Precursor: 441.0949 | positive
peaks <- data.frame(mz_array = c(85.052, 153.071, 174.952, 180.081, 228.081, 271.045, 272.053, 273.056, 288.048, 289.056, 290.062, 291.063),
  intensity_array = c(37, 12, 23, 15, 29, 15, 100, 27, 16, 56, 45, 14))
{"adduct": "[M+H]+", "formula": "C22H20N2O4S2", "fragments": "290.062 C18H12NOS+, 288.048 C18H10NOS+, 272.053 C18H10NS+, 180.081 C13H10N+, 174.952 C5H3O3S2+, 153.071 C12H9+, 85.052 C4H7NO+", "smiles": "O=C(Nc1ccc2c(c1)Cc1ccccc1-2)c1sccc1S(=O)(=O)N1CCOCC1", "name": "N-(9H-fluoren-2-yl)-3-(morpholine-4-sulfonyl)thiophene-2-carboxamide", "instrument": "Bruker timsTOF Pro 2", "collision_energy": "60 eV", "ccs": "206.3"}
